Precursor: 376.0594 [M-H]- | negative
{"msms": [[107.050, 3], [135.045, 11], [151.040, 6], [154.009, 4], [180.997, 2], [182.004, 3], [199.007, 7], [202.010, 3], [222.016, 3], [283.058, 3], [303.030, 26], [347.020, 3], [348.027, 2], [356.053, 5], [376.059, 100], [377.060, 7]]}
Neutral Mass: 377.0657
Candidate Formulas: C11H15F4N3O5S (-0.5 ppm), C14H13Cl2N9 (-1.1 ppm), C17H13F6NS (-1.6 ppm), C14H14F3N3O4S (+2.6 ppm), C15H17ClFNO7 (-2.9 ppm); 153 CHNOPSFCl formulas within 10 ppm
Formula: C14H14F3N3O4S
Groups: carboxylic acid; sulfonamide; benzene ring; pyrazole; trifluoromethyl
Smiles: CCn1ncc(NS(=O)(=O)c2ccc(C(=O)O)cc2C)c1C(F)(F)F
Instrument: Bruker timsTOF Pro 2
Collision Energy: 20/40/60 eV combined
Ccs: 176.2
